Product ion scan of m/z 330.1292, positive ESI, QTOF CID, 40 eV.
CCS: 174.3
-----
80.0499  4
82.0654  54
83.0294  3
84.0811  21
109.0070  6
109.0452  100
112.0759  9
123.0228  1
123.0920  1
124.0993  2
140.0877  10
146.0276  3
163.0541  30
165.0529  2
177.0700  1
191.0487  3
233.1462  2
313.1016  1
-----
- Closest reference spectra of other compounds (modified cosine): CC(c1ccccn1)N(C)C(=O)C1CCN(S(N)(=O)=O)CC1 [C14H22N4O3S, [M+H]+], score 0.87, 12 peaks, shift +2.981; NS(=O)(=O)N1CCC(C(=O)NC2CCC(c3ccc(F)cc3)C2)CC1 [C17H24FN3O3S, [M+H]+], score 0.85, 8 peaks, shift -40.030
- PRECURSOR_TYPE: [M+H]+
- What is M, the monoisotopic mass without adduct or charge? 329.1209
- Empirical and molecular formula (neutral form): C14H20FN3O3S
- Motif-indicating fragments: 109.0452 = fluorobenzyl, 84.0811 = tetrahydropyridinium (piperidine type)
- Which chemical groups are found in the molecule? amide, sulfonamide, benzene ring, piperidine, aryl fluoride
- SMILES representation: CN(Cc1cccc(F)c1)C(=O)C1CCN(S(N)(=O)=O)CC1
